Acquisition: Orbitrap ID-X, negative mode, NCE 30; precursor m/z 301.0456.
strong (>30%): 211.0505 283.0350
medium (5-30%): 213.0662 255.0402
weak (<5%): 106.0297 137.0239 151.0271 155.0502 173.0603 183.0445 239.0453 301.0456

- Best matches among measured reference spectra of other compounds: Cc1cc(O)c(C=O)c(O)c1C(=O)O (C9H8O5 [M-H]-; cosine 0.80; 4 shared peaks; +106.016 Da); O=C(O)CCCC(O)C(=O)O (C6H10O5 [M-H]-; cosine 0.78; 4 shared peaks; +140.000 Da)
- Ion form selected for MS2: [M-H]-
- Which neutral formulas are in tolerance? C13H5F3N6 (+0.3 ppm), C10H14F4N2S2 (-1.9 ppm), C9H17Cl2FN4S (-2.1 ppm), C14H10N2O6 (-3.3 ppm), C10H12ClFN6S (+4.0 ppm); 31 CHNOPSFCl formulas within 5 ppm
- So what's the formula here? C14H10N2O6
- Which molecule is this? Olsalazine
- Structure, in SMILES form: O=C(O)c1cc(N=Nc2ccc(O)c(C(=O)O)c2)ccc1O
